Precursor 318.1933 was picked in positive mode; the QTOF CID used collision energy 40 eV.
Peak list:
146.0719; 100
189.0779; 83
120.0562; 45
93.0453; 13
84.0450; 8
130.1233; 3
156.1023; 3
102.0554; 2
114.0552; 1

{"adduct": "[M+H]+", "neutral_mass": "317.1852", "precursor_ion": "C16H24N5O2+", "fragments": "189.0779 C9H9N4O+, 146.0719 C8H8N3+, 120.0562 C6H6N3+, 93.0453 C5H5N2+, 84.0450 C4H6NO+", "formula": "C16H23N5O2", "rdbe": "8", "groups": "urea; pyridine; morpholine", "smiles": "CCC1COC(C)CN1C(=O)NC(C)c1nnc2ccccn12"}
